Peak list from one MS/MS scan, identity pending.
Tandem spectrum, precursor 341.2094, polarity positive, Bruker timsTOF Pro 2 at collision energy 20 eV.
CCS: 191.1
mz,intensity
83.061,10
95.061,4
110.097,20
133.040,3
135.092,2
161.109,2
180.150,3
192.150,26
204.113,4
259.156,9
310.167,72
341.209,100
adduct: [M+H]+
formula: C18H24N6O
smiles: CN1CCCC(CNC(=O)c2cc(C#N)cn2C)C1c1cncn1C
